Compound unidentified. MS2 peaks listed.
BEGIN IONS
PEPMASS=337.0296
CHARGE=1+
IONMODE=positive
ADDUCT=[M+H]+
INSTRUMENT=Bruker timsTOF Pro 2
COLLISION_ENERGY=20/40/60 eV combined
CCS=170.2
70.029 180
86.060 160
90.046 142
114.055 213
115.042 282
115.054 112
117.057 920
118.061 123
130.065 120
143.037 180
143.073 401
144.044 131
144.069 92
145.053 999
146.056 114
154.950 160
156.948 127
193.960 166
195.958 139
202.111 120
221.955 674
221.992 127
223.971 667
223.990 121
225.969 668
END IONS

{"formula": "C13H13BrN4O2", "smiles": "C1CN(C(=O)c2cn(-c3cccc(Br)c3)nn2)CCO1"}
